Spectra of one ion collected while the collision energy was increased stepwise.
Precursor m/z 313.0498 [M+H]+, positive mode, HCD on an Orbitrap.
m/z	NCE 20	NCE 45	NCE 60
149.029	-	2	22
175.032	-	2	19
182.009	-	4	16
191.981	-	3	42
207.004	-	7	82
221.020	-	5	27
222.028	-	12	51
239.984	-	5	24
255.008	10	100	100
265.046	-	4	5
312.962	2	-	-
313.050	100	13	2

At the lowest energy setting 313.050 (C13H17N2OS3+) is the base peak; at the highest, 255.008 (C10H11N2S3+) is.
{"formula": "C13H16N2OS3", "smiles": "CSc1nc(SC)c2c3c(sc2n1)COC(C)(C)C3"}
